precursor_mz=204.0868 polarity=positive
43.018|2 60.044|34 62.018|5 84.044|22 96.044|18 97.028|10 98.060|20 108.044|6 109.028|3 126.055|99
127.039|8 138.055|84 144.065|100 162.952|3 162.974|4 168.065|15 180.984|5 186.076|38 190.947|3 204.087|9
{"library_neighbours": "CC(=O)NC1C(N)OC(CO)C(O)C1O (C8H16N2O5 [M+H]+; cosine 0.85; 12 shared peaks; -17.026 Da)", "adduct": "[M+H-H2O]+", "candidate_formulas": "C8H15NO6 (+0.7 ppm), C9H19NOS2 (-3.2 ppm)", "formula": "C8H15NO6", "smiles": "OC1OC(CO)C(O)C(O)C1NC(C)=O", "instrument": "Orbitrap ID-X", "collision_energy": "NCE 15"}
